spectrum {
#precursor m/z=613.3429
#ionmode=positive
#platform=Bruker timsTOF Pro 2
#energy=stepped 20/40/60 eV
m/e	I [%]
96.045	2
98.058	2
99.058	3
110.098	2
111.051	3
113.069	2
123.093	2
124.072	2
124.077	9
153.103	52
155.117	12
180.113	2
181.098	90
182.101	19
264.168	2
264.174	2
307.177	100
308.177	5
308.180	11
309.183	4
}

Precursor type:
[2M+H]+
What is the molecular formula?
C15H22N4O3
Product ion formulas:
307.177 C15H23N4O3+; 181.098 C9H13N2O2+; 153.103 C8H13N2O+
Which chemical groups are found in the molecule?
lactam; urea; piperidine
Assigned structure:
CCc1onc(C)c1NC(=O)N1CCCC2C(=O)N(C)CC21
